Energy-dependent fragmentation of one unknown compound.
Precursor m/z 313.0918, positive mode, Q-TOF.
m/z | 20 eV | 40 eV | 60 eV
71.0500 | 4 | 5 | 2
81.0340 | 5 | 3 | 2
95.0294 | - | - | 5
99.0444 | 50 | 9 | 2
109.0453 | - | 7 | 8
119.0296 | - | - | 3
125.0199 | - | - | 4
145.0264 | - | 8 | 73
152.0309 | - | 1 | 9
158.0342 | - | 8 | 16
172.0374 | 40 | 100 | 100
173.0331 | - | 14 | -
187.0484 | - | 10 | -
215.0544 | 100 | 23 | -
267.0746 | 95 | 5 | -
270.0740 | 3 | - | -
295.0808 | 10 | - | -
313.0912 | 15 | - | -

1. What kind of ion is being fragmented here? [M+H]+
2. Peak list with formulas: 295.0808 C13H10F3N4O+; 215.0544 C8H6F3N4+; 145.0264 C7H4F3+; 99.0444 C5H7O2+
3. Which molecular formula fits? C13H11F3N4O2
4. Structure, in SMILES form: O=C(O)C(C1CC1)n1nnc(-c2cccc(C(F)(F)F)c2)n1
